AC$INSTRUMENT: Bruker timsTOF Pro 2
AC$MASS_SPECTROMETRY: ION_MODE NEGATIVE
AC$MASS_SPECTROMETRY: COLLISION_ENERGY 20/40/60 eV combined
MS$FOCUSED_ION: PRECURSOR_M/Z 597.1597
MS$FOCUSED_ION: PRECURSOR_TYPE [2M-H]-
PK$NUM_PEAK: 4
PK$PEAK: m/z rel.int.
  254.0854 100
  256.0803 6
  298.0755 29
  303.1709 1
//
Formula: C13H17NO5S
Fragments: 298.0755 C13H16NO5S-; 254.0854 C12H16NO3S-
Smiles: COCC1CC(OC)CN1C(=O)c1ccc(C(=O)O)s1
